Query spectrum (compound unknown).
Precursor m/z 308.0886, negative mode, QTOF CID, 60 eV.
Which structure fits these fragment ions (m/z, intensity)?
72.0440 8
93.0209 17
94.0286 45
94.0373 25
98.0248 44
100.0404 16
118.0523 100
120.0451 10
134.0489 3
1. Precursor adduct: [M-H]-
2. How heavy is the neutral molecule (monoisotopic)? 309.0961
3. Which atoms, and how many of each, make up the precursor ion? C13H14N3O6-
4. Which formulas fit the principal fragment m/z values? 134.0489 C7H6N2O-, 120.0451 C7H6NO-, 118.0523 C4H8NO3-, 100.0404 C4H6NO2-, 98.0248 C4H4NO2-, 94.0286 C5H4NO-, 72.0440 C3H6NO-
5. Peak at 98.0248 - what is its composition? C4H4NO2-
6. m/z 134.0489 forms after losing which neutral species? C6H8NO5
7. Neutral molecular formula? C13H15N3O6
8. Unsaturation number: 8
9. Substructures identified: carboxylic acid; amide; alcohol; furan
10. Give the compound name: 3-{3-[3-(furan-2-yl)-1,2,4-oxadiazol-5-yl]propanamido}-2-hydroxy-2-methylpropanoic acid
11. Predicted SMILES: CC(O)(CNC(=O)CCc1nc(-c2ccco2)no1)C(=O)O
